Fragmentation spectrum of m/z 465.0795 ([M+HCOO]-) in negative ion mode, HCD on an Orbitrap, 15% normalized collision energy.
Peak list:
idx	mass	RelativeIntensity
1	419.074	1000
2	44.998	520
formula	C19H20N2O5S2
rdbe	11
groups	amide, sulfonamide, benzene ring, piperidine, pyrrolidine, thiophene
smiles	C1COc2cc(S(=O)(=O)N3CC4CC3CC4NC(=O)c3cccs3)ccc2O1
